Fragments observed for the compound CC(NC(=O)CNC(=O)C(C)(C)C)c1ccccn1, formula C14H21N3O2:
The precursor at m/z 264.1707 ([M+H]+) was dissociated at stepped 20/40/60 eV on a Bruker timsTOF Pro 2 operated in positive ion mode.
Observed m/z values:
| m/z | rel. int. | ion |
|---|---|---|
| 78.034 | 14 | C5H4N+ |
| 85.065 | 3 | C5H9O+ |
| 106.065 | 100 | C7H8N+ |
| 114.092 | 8 | C6H12NO+ |
| 123.092 | 95 | C7H11N2+ |
| 142.087 | 11 | C7H12NO2+ |
| 148.063 | 4 | C8H8N2O+ |
| 163.087 | 8 | C9H11N2O+ |
| 264.171 | 29 | C14H22N3O2+ |
